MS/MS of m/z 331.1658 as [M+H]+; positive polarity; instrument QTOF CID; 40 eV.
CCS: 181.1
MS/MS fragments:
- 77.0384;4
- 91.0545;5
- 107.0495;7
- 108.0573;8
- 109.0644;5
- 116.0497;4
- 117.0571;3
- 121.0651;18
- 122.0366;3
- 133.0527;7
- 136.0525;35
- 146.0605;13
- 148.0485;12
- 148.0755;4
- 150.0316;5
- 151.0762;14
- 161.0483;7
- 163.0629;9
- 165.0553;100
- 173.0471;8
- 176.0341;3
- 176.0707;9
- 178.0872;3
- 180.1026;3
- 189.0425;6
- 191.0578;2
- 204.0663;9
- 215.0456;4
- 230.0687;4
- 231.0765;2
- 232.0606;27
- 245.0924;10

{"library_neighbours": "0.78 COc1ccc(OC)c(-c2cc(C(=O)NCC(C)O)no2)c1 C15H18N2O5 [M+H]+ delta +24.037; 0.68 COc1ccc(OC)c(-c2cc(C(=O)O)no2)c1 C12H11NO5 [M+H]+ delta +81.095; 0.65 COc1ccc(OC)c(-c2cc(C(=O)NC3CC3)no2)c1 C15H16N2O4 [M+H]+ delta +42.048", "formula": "C18H22N2O4", "precursor_ion": "C18H23N2O4+", "fragments": "232.0606 C12H10NO4+, 136.0525 C8H8O2+, 121.0651 C8H9O+", "smiles": "COc1ccc(OC)c(-c2cc(C(=O)N(C)C3CCCC3)no2)c1"}
